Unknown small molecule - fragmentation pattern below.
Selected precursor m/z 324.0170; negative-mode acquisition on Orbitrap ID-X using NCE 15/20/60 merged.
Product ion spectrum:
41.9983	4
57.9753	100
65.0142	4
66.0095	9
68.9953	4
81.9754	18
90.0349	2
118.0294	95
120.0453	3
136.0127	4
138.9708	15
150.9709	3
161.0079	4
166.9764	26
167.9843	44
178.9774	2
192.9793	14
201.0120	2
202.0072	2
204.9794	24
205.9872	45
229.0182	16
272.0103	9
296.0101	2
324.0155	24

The [M-H]- assignment implies a neutral mass of 324.0170 + 1.0073 = 325.0243 Da.
Mass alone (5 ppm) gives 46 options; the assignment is C12H6F3N5OS, error -0.7 ppm, RDBE 11.
Working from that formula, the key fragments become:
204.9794 C5F3N4S-, loss of C7H5NO
192.9793 C4F3N4S-, loss of C8H5NO
118.0294 C7H4NO-, loss of C5HF3N4S
68.9953 CF3-, loss of C11H5N5OS
Identified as c12nnc(C(F)(F)F)n1nc(Cc1noc3ccccc13)s2 (molecular formula C12H6F3N5OS).
